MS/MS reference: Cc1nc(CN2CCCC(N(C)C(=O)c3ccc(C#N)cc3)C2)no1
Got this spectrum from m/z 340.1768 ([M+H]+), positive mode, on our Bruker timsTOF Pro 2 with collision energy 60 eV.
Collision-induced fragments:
68.0495 / 10 C4H6N+
69.0699 / 2 C5H9+
77.0383 / 3 C6H5+
79.0543 / 4 C6H7+
80.0493 / 9 C5H6N+
81.0569 / 9 C5H7N+
82.0648 / 5 C5H8N+
84.0806 / 5 C5H10N+
94.0656 / 10 C6H8N+
96.0811 / 100 C6H10N+
102.0342 / 25 C7H4N+
109.0764 / 2 C6H9N2+
116.0496 / 2 C8H6N+
130.0290 / 23 C8H4NO+
130.0412 / 4
138.1025 / 4 C7H12N3+
139.0866 / 2 C7H11N2O+
143.0607 / 25 C9H7N2+
Ion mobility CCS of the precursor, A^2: 186.8
